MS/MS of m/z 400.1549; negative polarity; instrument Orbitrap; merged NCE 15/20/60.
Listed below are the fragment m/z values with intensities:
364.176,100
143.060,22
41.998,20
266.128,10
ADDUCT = [M+Cl]-
NEUTRAL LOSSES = ClH (hydrogen chloride) to 364.176
FORMULA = C20H23N5O2
NAME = N-[1-(3-ETHYL-1,2,4-OXADIAZOL-5-YL)CYCLOHEXYL]-3-PHENYL-1H-PYRAZOLE-5-CARBOXAMIDE
SMILES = CCc1noc(C2(NC(=O)c3cc(-c4ccccc4)n[nH]3)CCCCC2)n1
